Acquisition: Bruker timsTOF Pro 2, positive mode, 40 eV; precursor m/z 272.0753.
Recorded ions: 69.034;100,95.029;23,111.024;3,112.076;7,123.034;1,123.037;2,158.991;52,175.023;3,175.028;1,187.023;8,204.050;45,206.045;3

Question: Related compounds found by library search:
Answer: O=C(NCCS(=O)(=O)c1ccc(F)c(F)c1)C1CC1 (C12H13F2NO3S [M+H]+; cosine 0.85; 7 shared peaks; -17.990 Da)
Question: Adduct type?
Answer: [M+H]+
Question: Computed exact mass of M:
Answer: 271.0678
Question: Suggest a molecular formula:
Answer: C12H14FNO3S
Question: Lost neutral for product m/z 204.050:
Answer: C4H4O
Question: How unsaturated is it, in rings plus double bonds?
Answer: 6
Question: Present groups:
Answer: amide; sulfone; benzene ring; aryl fluoride
Question: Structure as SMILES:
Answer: O=C(NCCS(=O)(=O)c1ccccc1F)C1CC1
